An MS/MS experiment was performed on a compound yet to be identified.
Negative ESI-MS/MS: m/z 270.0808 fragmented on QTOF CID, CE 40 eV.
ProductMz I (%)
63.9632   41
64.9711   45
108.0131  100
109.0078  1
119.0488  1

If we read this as [M-H]-, the neutral should be 270.0808 + 1.0073 = 271.0881 Da.
There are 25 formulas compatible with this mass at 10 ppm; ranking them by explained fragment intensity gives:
C12H17NO4S +0.9 ppm, 99%
C9H18FNO5S -3.3 ppm, 99%
C7H18ClN5O2S +4.1 ppm, 99%
C10H16F3NO2S +9.9 ppm, 99%
Candidate C12H17NO4S preferred (+0.9 ppm, RDBE 5); candidates such as C9H18FNO5S achieve the same coverage only with more heteroatom kinds.
Annotated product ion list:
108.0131 C2H6NO2S-, loss of C10H10O2
64.9711 HO2S-, loss of C12H15NO2
63.9632 O2S-, loss of C12H16NO2
Each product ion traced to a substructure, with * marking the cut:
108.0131 *S(=O)(=O)N(C)C
What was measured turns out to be CC(C)c1ccc(C(=O)O)cc1S(=O)(=O)N(C)C, i.e. C12H17NO4S.
Remember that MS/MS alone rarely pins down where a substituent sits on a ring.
